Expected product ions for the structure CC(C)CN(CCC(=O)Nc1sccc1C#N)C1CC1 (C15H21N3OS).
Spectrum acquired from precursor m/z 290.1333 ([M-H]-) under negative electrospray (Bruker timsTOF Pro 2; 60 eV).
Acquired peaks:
{(66.0352 : 5) "C4H4N-", (89.0146 : 100), (90.0356 : 4) "C6H4N-", (119.0242 : 3), (121.9943 : 91) "C5H2N2S-", (145.0411 : 9), (177.0134 : 5) "C8H5N2OS-"}
CCS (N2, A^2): 170.6
